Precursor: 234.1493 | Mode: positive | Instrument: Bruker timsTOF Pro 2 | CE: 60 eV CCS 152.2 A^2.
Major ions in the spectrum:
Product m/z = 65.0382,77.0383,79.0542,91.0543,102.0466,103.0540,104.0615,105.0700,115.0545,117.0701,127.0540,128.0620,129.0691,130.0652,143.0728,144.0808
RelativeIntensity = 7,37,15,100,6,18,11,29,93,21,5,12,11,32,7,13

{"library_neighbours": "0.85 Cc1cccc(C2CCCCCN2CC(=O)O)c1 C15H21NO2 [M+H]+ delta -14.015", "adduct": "[M+H-CH3OH]+", "formula": "C15H23NO3", "precursor_ion": "C14H20NO2+", "smiles": "COC(CN1CCOC(c2ccccc2C)C1)OC"}
